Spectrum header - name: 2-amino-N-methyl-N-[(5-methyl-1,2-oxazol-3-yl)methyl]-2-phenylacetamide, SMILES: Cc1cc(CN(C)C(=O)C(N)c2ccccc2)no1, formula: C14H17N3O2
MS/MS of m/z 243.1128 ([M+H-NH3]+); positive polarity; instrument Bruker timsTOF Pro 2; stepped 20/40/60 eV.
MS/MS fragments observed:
S (30-100%): 201.103 [C12H13N2O+]. M (5-30%): 243.114 [C14H15N2O2+], 215.118 [C13H15N2O+], 147.069 [C9H9NO+], 144.081 [C10H10N+], 97.052 [C5H7NO+], 96.045 [C5H6NO+], 91.055 [C7H7+].
CCS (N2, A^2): 152.2
